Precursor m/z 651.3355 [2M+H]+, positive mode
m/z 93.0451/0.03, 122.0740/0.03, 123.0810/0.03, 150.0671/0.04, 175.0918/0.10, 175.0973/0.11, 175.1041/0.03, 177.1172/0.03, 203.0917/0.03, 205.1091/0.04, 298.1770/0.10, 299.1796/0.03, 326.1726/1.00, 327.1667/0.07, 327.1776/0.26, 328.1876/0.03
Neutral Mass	325.1651
Formula	C16H19N7O
Fragments	326.1726 C16H20N7O+, 298.1770 C15H20N7+, 205.1091 C10H13N4O+, 175.0973 C9H11N4+, 150.0671 C7H8N3O+
Smiles	c12ncnn1c(C(C)(C)C)cc(C(=O)N(C)Cc1cnccn1)n2
Instrument	Bruker timsTOF Pro 2
Collision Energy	60 eV
Ccs	246.8
